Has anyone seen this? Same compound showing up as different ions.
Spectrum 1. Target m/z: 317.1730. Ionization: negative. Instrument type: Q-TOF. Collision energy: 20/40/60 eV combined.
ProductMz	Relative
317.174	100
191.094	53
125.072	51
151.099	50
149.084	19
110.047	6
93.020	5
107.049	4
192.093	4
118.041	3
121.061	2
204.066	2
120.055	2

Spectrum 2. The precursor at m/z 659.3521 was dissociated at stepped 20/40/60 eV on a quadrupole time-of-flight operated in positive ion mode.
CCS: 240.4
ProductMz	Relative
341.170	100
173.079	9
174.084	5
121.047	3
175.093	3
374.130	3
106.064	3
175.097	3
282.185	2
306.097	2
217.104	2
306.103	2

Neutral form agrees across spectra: 318.1803 from 317.1730 as [M-H]-; 318.1814 from 659.3521 as [2M+Na]+.
Which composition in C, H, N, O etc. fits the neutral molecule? C15H22N6O2
Fragment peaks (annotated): from the [M-H]- precursor, 191.094 C9H11N4O-, 151.099 C7H11N4-, 149.084 C7H9N4-, 125.072 C6H9N2O-, 93.020 C3HN4-
What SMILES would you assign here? Cc1nn(C)c(C)c1OCC(=O)N1CCCCC1c1nc[nH]n1
